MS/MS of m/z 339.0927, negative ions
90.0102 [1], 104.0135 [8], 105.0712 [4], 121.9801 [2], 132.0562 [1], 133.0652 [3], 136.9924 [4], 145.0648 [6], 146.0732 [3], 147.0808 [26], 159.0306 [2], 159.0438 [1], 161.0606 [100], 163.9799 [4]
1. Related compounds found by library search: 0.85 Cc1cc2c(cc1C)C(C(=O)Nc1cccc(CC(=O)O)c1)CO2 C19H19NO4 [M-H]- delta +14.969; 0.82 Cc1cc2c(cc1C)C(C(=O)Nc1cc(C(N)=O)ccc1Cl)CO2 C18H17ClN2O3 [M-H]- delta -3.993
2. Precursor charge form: [M-H]-
3. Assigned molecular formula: C17H16N4O2S
4. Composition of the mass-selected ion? C17H15N4O2S-
5. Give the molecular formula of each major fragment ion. 161.0606 C10H9O2-, 147.0808 C10H11O-, 145.0648 C10H9O-, 136.9924 C4HN4S-, 105.0712 C8H9-
6. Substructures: amide; nitrile; thioether; benzene ring; imidazole
7. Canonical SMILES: Cc1cc2c(cc1C)C(C(=O)Nc1nc3n(c1C#N)CCS3)CO2
8. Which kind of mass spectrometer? Bruker timsTOF Pro 2
9. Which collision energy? 60 eV
10. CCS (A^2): 188.5
